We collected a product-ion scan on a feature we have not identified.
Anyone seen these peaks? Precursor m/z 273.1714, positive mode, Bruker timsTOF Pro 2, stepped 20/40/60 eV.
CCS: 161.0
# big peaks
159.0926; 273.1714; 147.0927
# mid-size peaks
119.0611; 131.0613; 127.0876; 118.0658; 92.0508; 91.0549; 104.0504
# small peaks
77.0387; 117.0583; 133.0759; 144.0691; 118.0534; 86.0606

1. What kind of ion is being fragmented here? [M+H]+
2. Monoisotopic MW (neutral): 272.1637
3. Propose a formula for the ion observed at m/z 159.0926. C10H11N2+
4. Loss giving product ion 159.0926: C5H10N2O
5. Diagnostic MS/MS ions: 77.0387 = phenyl
6. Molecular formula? C15H20N4O
7. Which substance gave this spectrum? N-{1-[(1-ethyl-1H-1,3-benzodiazol-2-yl)methyl]azetidin-3-yl}acetamide
8. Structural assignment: CCn1c(CN2CC(NC(C)=O)C2)nc2ccccc21
